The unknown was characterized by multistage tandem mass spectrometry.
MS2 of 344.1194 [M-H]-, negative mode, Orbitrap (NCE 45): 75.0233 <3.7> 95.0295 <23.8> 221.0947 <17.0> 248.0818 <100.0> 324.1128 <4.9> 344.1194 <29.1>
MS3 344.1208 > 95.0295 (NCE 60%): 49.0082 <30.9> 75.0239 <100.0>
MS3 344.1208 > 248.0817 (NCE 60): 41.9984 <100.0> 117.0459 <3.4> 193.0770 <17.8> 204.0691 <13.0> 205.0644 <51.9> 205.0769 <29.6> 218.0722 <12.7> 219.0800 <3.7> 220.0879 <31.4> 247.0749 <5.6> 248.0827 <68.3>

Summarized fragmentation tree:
C21H15FN3O- -(C15H11N3O)-> C6H4F-
C21H15FN3O- -(C6H5F)-> C15H10N3O-
Formula	C21H16FN3O
Smiles	Cc1cc(-c2nc3ccccc3[nH]2)ccc1NC(=O)c1ccccc1F
